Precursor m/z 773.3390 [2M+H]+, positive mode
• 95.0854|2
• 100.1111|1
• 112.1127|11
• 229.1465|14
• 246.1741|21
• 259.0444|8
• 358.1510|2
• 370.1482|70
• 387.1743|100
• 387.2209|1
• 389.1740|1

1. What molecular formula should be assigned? C21H26N2O3S
2. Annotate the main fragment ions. 370.1482 C21H24NO3S+; 112.1127 C7H14N+
3. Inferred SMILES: CC1CCCN(C(=O)c2cccc(CS(=O)(=O)c3ccccc3)c2)C1CN
4. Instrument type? Bruker timsTOF Pro 2
5. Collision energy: 60 eV
6. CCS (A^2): 271.4
